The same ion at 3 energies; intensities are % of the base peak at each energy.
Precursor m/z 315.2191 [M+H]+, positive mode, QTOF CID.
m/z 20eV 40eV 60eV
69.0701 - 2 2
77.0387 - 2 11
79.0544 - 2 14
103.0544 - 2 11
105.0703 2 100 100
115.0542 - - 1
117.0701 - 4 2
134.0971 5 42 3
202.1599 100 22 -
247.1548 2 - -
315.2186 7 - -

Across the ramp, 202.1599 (C14H20N+) is the base peak at the low end and 105.0703 (C8H9+) at the high end.
1. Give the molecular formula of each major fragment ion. 202.1599 C14H20N+, 134.0971 C9H12N+, 105.0703 C8H9+, 103.0544 C8H7+, 79.0544 C6H7+, 77.0387 C6H5+
2. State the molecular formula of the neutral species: C18H26N4O
3. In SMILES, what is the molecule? CN(C)c1noc(CN(CCc2ccccc2)C2CCCC2)n1
4. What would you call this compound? 5-{[cyclopentyl(2-phenylethyl)amino]methyl}-N,N-dimethyl-1,2,4-oxadiazol-3-amine
